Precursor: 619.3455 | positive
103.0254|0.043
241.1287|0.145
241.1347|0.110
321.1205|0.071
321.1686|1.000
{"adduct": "[2M+Na]+", "formula": "C17H22N4O", "fragments": "321.1686 C17H22N4NaO+", "rdbe": "9", "groups": "amide; tertiary amine; benzene ring; pyrazole", "smiles": "CC1CCc2ccccc2N1C(=O)CN(C)Cc1cc[nH]n1", "name": "1-(2-methyl-1,2,3,4-tetrahydroquinolin-1-yl)-2-{methyl[(1H-pyrazol-3-yl)methyl]amino}ethan-1-one", "instrument": "Bruker timsTOF Pro 2", "collision_energy": "60 eV", "ccs": "250.5"}
